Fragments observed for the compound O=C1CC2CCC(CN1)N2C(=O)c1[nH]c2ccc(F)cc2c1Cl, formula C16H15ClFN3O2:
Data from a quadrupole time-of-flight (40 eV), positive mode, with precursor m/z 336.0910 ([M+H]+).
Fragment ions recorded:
79.0546 11 [C6H7+], 82.0654 37 [C5H8N+], 99.0921 44 [C5H11N2+], 125.0715 18 [C6H9N2O+], 141.1025 14 [C7H13N2O+], 168.0016 19 [C8H4ClFN+], 195.9964 100 [C9H4ClFNO+]
Collision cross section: 172.1
